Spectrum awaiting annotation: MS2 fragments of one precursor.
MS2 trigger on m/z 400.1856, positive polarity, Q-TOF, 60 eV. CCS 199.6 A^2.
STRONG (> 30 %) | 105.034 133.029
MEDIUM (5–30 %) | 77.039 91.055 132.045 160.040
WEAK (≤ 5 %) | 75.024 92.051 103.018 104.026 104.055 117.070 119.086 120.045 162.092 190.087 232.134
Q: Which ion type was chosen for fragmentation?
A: [M+H]+
Q: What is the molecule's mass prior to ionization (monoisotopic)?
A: 399.1770
Q: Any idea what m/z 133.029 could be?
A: C8H5O2+
Q: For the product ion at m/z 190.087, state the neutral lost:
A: C8H13F3N2O
Q: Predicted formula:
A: C19H24F3N3O3
Q: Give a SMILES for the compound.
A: CCCN(CCC)C(=O)c1cccc(C(=O)N2CC(=O)N(CC(F)(F)F)C2)c1
